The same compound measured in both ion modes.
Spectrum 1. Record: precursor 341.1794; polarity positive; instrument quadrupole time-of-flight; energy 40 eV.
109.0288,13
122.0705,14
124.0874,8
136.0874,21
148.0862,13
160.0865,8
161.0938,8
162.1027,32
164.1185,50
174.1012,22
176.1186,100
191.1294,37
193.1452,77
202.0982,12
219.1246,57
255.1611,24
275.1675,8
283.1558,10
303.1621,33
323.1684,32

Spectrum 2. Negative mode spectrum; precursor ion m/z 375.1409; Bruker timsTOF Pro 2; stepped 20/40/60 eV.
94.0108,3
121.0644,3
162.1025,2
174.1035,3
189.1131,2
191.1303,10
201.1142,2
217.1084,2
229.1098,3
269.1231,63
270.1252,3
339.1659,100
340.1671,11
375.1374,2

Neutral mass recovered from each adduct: 340.1721 from 341.1794 as [M+H]+; 340.1715 from 375.1409 as [M+Cl]-.
{"formula": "C16H22F2N4O2", "fragments": "from the [M+H]+ precursor, 303.1621 C16H20FN4O+; 193.1452 C10H17N4+; 191.1294 C10H15N4+; 176.1186 C10H14N3+; 164.1185 C9H14N3+", "smiles": "C1C(c2n[nH]c(C3CC3)n2)CCCN1C(=O)C(F)(F)C1(O)CCC1"}
